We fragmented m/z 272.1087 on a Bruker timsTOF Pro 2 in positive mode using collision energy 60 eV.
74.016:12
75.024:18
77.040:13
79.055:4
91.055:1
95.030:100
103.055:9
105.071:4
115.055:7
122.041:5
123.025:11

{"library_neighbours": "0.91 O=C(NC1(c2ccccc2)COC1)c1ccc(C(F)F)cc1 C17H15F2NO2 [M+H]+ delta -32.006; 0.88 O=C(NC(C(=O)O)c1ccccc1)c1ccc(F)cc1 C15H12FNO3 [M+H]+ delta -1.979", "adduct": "[M+H]+", "candidate_formulas": "C16H14FNO2 (+2.1 ppm), C13H15F2NO3 (-2.1 ppm), C11H17N3O3S (+8.7 ppm); 23 CHNOPSFCl formulas within 10 ppm", "formula": "C16H14FNO2", "smiles": "O=C(NC1(c2ccccc2)COC1)c1cccc(F)c1", "name": "3-fluoro-N-(3-phenyloxetan-3-yl)benzamide"}
